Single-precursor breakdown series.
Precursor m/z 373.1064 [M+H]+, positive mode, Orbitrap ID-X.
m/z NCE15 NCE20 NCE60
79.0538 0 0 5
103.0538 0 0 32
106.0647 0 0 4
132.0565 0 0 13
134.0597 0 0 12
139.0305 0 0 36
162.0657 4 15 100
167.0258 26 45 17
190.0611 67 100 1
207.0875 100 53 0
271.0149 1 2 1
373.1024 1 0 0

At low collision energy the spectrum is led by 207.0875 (C9H11N4O2+); at high energy, 162.0657 (C8H8N3O+) takes over.
Assign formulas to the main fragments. 207.0875 C9H11N4O2+, 190.0611 C9H8N3O2+, 167.0258 C9H8ClO+, 162.0657 C8H8N3O+, 139.0305 C8H8Cl+, 134.0597 C8H8NO+, 103.0538 C8H7+. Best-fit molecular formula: C18H17ClN4O3. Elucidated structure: c1c[nH]n2c(=O)c(CC(=O)NC3CCOc4c(Cl)cccc43)c(C)nc12.
